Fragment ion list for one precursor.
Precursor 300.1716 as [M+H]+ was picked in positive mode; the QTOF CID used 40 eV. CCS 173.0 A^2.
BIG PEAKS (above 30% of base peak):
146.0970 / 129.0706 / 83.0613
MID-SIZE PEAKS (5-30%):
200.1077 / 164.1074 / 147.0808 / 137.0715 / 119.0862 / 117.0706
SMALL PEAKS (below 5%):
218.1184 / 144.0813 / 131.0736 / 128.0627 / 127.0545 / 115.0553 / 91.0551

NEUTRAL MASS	299.1634
FRAGMENTS	146.0970 C10H12N+, 129.0706 C10H9+, 83.0613 C4H7N2+
DIAGNOSTIC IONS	91.0551 = benzyl/tropylium
FORMULA	C17H21N3O2
RDBE	9
SMILES	C1Cc2ccccc2C(CO)N1C(=O)CCn1cc(C)cn1
